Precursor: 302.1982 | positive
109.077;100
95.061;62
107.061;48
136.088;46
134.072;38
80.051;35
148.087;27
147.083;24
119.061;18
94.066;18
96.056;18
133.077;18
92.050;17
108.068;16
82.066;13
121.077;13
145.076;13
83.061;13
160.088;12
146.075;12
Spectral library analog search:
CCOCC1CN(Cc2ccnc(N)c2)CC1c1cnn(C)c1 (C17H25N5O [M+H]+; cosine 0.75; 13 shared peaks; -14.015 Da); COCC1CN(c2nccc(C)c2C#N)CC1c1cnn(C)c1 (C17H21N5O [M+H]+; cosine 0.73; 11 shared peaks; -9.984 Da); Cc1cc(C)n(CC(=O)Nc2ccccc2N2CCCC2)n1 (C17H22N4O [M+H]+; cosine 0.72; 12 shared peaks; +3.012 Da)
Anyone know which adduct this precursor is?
[M+H]+
Provide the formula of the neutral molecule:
C16H23N5O
Peak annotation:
109.077 C6H9N2+, 107.061 C6H7N2+, 95.061 C5H7N2+
Present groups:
methoxy, pyrrolidine, pyrazole
Inferred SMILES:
COCC1CN(c2nc(C)cnc2C)CC1c1cnn(C)c1
MS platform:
Bruker timsTOF Pro 2
Collision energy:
60 eV
CCS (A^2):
180.0
